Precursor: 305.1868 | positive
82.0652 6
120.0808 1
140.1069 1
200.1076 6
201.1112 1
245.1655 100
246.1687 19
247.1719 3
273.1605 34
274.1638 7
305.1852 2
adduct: [M+H]+
candidate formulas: C14H25FN2O4 (-1.0 ppm), C15H29O4P (-2.7 ppm), C17H24N2O3 (+2.7 ppm); 16 CHNOPSFCl formulas within 10 ppm
formula: C17H24N2O3
groups: amide; methoxy; benzene ring; piperidine
smiles: c1ccccc1C(OC)C(=O)N1CCC(NC(=O)CC)CC1
instrument: Bruker timsTOF Pro 2
collision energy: 20 eV
ccs: 170.8
